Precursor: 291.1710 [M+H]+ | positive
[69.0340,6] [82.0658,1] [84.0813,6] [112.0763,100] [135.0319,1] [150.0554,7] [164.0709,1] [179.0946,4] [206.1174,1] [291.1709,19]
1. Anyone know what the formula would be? C16H22N2O3
2. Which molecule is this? 1-[2-(6-methoxy-2-methyl-3,4-dihydro-2H-1,4-benzoxazin-4-yl)ethyl]pyrrolidin-2-one
3. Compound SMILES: COc1ccc2c(c1)N(CCN1CCCC1=O)CC(C)O2
4. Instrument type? Bruker timsTOF Pro 2
5. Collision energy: 20/40/60 eV combined
6. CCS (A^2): 167.3
